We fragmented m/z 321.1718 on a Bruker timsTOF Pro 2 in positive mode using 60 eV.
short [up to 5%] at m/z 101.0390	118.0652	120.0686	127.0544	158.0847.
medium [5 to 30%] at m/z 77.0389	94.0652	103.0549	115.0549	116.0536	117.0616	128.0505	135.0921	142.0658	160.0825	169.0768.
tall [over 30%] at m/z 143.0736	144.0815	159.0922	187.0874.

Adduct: [M+H]+
Formula: C19H20N4O
Smiles: Cc1cc(C(=O)NC2CCCc3c2cnn3C)c2ccccc2n1
